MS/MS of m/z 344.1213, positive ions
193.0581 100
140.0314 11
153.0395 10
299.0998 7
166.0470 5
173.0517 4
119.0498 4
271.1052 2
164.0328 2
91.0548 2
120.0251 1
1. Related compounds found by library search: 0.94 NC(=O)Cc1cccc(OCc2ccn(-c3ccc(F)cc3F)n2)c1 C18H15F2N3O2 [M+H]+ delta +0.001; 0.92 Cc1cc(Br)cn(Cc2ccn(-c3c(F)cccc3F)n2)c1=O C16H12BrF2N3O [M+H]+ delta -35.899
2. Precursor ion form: [M+H]+
3. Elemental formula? C18H15F2N3O2
4. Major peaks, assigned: 299.0998 C17H13F2N2O+, 193.0581 C10H7F2N2+
5. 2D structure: c1cn(-c2c(F)cccc2F)nc1COc1cccc(CC(N)=O)c1
6. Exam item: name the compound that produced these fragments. 2-(3-{[1-(2,6-difluorophenyl)-1H-pyrazol-3-yl]methoxy}phenyl)acetamide
7. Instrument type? Bruker timsTOF Pro 2
8. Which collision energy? 40 eV
9. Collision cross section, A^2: 170.6
